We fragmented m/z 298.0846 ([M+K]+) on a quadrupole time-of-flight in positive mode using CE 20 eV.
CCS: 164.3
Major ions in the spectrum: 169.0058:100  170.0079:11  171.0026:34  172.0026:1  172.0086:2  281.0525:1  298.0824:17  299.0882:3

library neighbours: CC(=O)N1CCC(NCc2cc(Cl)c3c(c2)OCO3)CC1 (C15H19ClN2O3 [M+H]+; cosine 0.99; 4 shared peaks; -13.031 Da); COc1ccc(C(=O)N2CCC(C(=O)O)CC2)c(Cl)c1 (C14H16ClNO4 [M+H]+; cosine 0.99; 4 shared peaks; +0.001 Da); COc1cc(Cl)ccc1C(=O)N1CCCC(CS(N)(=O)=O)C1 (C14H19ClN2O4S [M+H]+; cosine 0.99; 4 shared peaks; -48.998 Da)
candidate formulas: C8H17N7OS (-0.3 ppm), C6H19FN5O3P (+1.9 ppm), C15H17NO3 (+2.3 ppm); 13 CHNOPSFCl formulas within 10 ppm
formula: C15H17NO3
fragments: 169.0058 C9H6KO+
smiles: O=C(O)CCc1ccc(NC(=O)C2CC=CC2)cc1
